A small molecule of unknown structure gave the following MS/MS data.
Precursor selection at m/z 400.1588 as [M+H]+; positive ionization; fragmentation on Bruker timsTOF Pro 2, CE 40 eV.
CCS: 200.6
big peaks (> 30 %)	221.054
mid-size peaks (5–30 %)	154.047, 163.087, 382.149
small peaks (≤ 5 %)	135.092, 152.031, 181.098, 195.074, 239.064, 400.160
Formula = C20H19F2N5O2
Smiles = Cc1cc(C(=O)Nc2ccc(N3CCOCC3)cn2)nn1-c1c(F)cccc1F
